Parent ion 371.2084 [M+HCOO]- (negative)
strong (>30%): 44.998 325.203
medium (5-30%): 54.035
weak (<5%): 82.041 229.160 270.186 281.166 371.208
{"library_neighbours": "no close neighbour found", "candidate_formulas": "C19H34S2 (0.0 ppm), C19H26N4O (-1.4 ppm), C14H26F4N4 (+2.6 ppm), C12H23FN10 (+3.3 ppm); 11 CHNOPSFCl formulas within 5 ppm", "formula": "C19H26N4O", "smiles": "Cn1nncc1CNC(=O)c1ccc2c(c1)C(C)(C)CCC2(C)C", "instrument": "Orbitrap ID-X", "collision_energy": "merged NCE 15/20/60"}
